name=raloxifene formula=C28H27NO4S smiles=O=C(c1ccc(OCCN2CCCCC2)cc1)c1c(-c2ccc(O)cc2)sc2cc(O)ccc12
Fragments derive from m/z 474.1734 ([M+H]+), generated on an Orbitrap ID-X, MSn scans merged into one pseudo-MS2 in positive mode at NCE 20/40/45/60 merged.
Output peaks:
abundant (above 30% of base peak):
112.1119 [C7H14N+]
less abundant (5-30%):
269.0262 [C15H9O3S+]	197.0595	84.0807 [C5H10N+]	69.0697 [C5H9+]	56.0494 [C3H6N+]	41.0385 [C3H5+]
low abundance (below 5%):
474.1733 [C28H28NO4S+]	213.0367 [C13H9OS+]	115.0541 [C9H7+]	85.0884 [C5H11N+]	58.0650 [C3H8N+]	55.0541 [C4H7+]	44.0494 [C2H6N+]
